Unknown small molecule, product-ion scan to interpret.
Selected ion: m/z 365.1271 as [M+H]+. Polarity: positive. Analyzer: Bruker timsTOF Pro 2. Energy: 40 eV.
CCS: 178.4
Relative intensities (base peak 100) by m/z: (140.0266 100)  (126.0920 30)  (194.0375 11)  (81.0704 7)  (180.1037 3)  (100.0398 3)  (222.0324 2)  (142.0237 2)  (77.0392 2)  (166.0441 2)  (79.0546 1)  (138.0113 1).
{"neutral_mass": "364.1190", "precursor_ion": "C18H22ClN2O4+", "fragments": "194.0375 C10H9ClNO+; 180.1037 C10H14NO2+; 140.0266 C7H7ClN+; 126.0920 C7H12NO+; 81.0704 C6H9+", "formula": "C18H21ClN2O4", "rdbe": "9", "groups": "carboxylic acid, amide, lactam, benzene ring, aryl chloride", "smiles": "O=C(O)C1CCC(NC(=O)C2CC(=O)N(c3ccccc3Cl)C2)CC1"}
